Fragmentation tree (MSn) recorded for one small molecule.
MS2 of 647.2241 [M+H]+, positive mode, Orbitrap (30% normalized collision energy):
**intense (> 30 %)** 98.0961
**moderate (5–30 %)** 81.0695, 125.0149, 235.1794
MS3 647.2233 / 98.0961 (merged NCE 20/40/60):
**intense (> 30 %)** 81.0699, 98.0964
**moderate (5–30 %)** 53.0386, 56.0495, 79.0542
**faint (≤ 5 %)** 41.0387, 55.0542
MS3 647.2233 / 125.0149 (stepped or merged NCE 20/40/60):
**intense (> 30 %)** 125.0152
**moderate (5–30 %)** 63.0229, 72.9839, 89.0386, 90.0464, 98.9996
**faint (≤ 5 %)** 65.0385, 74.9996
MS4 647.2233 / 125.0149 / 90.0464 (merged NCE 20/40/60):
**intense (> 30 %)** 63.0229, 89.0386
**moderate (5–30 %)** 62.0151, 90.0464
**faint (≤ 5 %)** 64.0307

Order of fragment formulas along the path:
C30H40ClN6O4S2+, minus C24H28ClN5O4S2 gives C6H12N+
C30H40ClN6O4S2+, minus C23H34N6O4S2 gives C7H6Cl+, minus Cl gives C7H6+
Question: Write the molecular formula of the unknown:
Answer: C30H39ClN6O4S2
Question: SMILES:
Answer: c1cc(CN(C2CCCC2)S(=O)(=O)c2ccc(S(=O)(=O)N(Cc3ccnc(NC)n3)C3CCC(N)CC3)cc2)ccc1Cl
Question: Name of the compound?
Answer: Deltasonamide 2
